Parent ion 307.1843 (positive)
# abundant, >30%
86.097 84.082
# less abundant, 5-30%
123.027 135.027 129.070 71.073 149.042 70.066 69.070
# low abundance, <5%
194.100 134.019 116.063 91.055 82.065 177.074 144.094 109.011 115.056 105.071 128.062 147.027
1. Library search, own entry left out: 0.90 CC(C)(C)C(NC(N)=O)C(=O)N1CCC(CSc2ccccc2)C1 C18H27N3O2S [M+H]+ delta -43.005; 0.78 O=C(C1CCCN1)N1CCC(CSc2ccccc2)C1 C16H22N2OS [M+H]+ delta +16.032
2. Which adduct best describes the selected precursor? [M+H]+
3. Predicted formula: C17H26N2OS
4. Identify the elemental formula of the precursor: C17H27N2OS+
5. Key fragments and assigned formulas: 123.027 C7H7S+; 86.097 C5H12N+; 84.082 C5H10N+
6. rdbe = 6
7. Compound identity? (2S)-2-amino-3,3-dimethyl-1-{3-[(phenylsulfanyl)methyl]pyrrolidin-1-yl}butan-1-one
8. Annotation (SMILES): c1ccccc1SCC1CCN(C(=O)C(N)C(C)(C)C)C1
9. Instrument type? Bruker timsTOF Pro 2
10. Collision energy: 60 eV
11. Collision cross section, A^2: 168.3
